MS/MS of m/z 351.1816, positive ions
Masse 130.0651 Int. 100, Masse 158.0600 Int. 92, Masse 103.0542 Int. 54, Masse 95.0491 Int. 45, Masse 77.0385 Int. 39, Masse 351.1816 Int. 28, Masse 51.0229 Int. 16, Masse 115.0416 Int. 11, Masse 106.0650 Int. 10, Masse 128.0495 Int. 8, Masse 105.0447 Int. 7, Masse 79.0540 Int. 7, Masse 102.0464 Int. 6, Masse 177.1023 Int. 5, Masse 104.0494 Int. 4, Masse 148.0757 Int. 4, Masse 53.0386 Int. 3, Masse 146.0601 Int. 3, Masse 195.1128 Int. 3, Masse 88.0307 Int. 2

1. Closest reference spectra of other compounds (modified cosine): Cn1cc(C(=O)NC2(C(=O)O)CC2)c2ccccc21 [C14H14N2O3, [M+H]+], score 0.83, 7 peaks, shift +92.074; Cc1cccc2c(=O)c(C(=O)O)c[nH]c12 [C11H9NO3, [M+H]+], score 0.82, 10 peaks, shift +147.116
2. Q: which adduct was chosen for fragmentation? [M+H]+
3. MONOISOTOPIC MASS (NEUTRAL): 350.1743
4. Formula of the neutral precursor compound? C20H22N4O2
5. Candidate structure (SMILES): Cc1cc2ccc(C(=O)NCc3cccc(N4CCOCC4)n3)cn2c1
6. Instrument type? Orbitrap ID-X, MSn scans merged into one pseudo-MS2
7. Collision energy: merged NCE 20/30/40/60
